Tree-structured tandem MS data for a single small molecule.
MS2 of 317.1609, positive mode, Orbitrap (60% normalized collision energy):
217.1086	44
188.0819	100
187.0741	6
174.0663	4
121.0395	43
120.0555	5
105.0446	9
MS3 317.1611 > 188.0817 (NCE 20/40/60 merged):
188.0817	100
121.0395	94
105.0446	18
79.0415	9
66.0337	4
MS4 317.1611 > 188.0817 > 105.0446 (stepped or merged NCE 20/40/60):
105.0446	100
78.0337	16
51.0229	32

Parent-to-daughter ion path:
C16H21N4O3+ -(C6H11NO2)-> C10H10N3O+ -(C4H5NO)-> C6H5N2+
{"adduct": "[M+H]+", "formula": "C16H20N4O3", "smiles": "CC(C)(C)OC(=O)N1CC(Cc2nc(-c3ccncc3)no2)C1"}
